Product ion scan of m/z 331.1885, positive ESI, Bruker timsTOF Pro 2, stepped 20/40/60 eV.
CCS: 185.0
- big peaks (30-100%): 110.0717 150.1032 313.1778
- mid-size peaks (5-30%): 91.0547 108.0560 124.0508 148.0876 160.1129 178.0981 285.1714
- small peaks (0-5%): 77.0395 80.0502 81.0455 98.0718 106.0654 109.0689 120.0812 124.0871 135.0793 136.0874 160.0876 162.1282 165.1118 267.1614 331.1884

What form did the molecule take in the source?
[M+H]+
What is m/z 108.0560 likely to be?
C5H6N3+
Provide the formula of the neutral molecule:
C16H22N6O2
Total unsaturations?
9
Report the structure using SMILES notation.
Cn1ccc(N2CCCC(n3cc(CC(O)C4CC4)nn3)C2=O)n1
